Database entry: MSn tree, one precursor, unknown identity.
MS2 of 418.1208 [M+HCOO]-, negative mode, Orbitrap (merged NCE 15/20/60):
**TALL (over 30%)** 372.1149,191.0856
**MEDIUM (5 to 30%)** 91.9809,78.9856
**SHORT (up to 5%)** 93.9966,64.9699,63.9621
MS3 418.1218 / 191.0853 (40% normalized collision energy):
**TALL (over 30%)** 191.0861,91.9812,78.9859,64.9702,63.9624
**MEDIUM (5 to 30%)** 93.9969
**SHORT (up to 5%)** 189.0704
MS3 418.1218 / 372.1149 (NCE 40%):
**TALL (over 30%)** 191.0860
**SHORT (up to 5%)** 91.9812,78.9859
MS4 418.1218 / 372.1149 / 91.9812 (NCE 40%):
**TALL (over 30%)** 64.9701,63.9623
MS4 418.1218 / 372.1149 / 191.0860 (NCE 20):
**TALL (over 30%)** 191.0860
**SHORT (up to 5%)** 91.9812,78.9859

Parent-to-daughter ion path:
C17H25ClN3O5S-, minus C10H10ClNO3 gives C7H15N2O2S-
C17H25ClN3O5S-, minus CH2O2 gives C16H23ClN3O3S-, minus C15H21ClN2O gives CH2NO2S-
C17H25ClN3O5S-, minus CH2O2 gives C16H23ClN3O3S-, minus C9H8ClNO gives C7H15N2O2S-
Q: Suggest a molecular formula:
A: C16H24ClN3O3S
Q: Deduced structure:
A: CS(=O)(=O)NCC1CCCCN1C(=O)NCCc1ccc(Cl)cc1
